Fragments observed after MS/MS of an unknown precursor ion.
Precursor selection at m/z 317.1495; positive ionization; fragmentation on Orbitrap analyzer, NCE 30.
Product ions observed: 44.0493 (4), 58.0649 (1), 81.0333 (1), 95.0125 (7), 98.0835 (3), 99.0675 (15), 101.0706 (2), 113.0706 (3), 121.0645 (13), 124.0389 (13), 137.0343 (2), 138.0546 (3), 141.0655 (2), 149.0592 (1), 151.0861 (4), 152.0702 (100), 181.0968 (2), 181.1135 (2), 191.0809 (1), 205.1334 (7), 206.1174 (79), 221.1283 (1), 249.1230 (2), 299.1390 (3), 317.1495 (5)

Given [M+H]+, one obtains M = 317.1495 - 1.0073 = 316.1422 Da.
Candidates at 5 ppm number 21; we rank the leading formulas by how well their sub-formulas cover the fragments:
C17H20N2O4 -0.3 ppm, 99%
C11H21N6O3P +3.0 ppm, 99%
C14H21FN2O5 -3.9 ppm, 99%
C10H17FN8O3 +4.6 ppm, 99%
C12H21ClN6O2 +2.4 ppm, 98%
Fragment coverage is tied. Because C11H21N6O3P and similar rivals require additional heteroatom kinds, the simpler C17H20N2O4 is chosen (-0.3 ppm; RDBE 9).
Candidate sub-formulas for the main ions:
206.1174 C12H16NO2+, loss of C5H5NO2
205.1334 C12H17N2O+, loss of C5H4O3
152.0702 C8H10NO2+, loss of C9H11NO2
124.0389 C6H6NO2+, loss of C11H15NO2
121.0645 C8H9O+, loss of C9H12N2O3
99.0675 C5H9NO+, loss of C12H12NO3
95.0125 C5H3O2+, loss of C12H18N2O2
Our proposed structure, O=C(COc1ccccc1C)NCCCNC(=O)c1ccco1, matches the formula C17H20N2O4.
